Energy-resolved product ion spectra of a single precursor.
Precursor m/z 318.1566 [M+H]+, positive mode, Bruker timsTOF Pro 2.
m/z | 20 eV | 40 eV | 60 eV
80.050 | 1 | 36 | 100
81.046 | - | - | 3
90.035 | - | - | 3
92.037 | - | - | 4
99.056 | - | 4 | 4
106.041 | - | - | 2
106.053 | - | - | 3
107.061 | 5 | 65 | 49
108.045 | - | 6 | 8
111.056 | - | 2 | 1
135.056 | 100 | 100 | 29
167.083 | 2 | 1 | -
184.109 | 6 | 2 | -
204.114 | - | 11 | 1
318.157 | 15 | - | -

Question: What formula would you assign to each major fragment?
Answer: 204.114 C11H14N3O+; 135.056 C7H7N2O+; 107.061 C6H7N2+
Question: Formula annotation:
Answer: C15H19N5O3
Question: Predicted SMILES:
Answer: Cn1cc(OC2COCC2NC(=O)c2c[nH]nc2C2CC2)cn1
Question: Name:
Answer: 3-cyclopropyl-N-[(3S,4S)-4-[(1-methyl-1H-pyrazol-4-yl)oxy]oxolan-3-yl]-1H-pyrazole-4-carboxamide
